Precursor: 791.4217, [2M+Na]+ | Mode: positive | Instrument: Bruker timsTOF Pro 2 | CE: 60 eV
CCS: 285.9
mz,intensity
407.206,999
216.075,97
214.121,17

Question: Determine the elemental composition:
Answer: C21H28N4O3
Question: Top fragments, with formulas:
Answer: 407.206 C21H28N4NaO3+; 216.075 C9H11N3NaO2+
Question: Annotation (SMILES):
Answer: CCCOc1ccc2c(c1)CCN(C(=O)Nc1ccnn1CC1CCOC1)C2
Question: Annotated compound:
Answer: N-{1-[(oxolan-3-yl)methyl]-1H-pyrazol-5-yl}-6-propoxy-1,2,3,4-tetrahydroisoquinoline-2-carboxamide
